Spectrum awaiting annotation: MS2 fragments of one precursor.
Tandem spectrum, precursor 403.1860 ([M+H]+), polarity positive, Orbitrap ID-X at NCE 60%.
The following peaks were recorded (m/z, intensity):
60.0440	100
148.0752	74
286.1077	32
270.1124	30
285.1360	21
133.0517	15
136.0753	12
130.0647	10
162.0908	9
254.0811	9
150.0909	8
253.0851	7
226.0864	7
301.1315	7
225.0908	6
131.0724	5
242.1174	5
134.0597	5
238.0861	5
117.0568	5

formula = C21H26N2O6
name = Ombrabulin
smiles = COc1ccc(C=Cc2cc(OC)c(OC)c(OC)c2)cc1NC(=O)C(N)CO
